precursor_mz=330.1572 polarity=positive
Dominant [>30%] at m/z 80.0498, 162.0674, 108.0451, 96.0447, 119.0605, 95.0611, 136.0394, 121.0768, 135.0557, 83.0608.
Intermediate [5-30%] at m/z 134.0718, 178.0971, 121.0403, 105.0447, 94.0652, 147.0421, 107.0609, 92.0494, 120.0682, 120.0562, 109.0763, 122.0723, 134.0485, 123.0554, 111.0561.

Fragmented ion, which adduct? [M+H]+
Molecule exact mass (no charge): 329.1488
MolecularFormula: C16H19N5O3
Peak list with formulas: 162.0674 C8H8N3O+; 108.0451 C6H6NO+; 80.0498 C5H6N+
Any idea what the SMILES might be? c1c(C2CC2)noc1C(=O)NC1CC(=O)N(C)C1c1ccnn1C
MS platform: Bruker timsTOF Pro 2
Energy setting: 60 eV
CCS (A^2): 188.7
